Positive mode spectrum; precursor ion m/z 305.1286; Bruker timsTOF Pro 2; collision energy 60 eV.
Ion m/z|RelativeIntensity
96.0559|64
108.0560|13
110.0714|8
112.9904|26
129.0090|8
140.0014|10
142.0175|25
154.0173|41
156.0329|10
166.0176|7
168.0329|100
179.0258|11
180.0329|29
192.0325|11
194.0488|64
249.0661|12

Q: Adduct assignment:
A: [M+H]+
Q: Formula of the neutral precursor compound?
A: C14H17ClN6
Q: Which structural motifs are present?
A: aniline nitrogen; piperidine; pyrimidine; aryl chloride
Q: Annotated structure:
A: Clc1cnc(N2CCC(c3nncn3C3CC3)CC2)nc1
